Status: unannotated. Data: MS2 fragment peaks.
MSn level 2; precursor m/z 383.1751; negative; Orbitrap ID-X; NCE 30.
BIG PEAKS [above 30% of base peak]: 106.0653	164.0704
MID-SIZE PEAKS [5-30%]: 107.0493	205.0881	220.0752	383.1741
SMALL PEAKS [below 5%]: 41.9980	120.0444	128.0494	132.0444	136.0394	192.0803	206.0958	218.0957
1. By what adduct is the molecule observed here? [M-H]-
2. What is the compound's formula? C25H24N2O2
3. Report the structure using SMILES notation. Cc1cccc(OCC(=O)NCC(c2ccccc2)c2c[nH]c3ccccc23)c1
